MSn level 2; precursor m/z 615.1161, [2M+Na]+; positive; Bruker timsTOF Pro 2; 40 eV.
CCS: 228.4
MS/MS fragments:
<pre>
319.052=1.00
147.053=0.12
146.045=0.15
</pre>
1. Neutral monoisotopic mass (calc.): 296.0631
2. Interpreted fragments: 319.052 C13H13FN2NaO3S+; 147.053 C6H8N2NaO+
3. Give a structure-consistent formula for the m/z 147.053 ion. C6H8N2NaO+
4. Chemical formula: C13H13FN2O3S
5. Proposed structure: COc1cccnc1NS(=O)(=O)Cc1cccc(F)c1
6. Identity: 1-(3-fluorophenyl)-N-(3-methoxypyridin-2-yl)methanesulfonamide
